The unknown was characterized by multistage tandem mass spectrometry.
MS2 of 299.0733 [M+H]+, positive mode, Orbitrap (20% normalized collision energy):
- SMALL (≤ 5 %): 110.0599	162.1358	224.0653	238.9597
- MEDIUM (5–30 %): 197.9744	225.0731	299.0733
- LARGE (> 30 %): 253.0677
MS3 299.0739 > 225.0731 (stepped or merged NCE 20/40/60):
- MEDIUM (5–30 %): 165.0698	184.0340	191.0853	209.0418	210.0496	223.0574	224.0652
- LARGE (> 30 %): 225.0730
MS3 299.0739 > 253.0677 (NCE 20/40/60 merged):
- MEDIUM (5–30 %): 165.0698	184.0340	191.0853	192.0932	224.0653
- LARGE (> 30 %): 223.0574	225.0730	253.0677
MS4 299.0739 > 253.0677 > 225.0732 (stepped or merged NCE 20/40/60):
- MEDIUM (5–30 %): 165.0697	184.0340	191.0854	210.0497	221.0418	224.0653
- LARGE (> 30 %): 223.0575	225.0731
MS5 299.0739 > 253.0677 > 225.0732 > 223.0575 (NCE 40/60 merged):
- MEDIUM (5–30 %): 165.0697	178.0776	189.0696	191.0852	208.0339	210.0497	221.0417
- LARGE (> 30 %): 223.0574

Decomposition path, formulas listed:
C17H15O3S+ -(C2H2O3)-> C15H13S+
C17H15O3S+ -(CH2O2)-> C16H13OS+ -(CO)-> C15H13S+ -(H2)-> C15H11S+
Formula: C17H14O3S
Class: Dibenzothiepins
Smiles: CC(C(=O)O)c1ccc2c(c1)CC(=O)c1ccccc1S2
Name: zaltoprofen
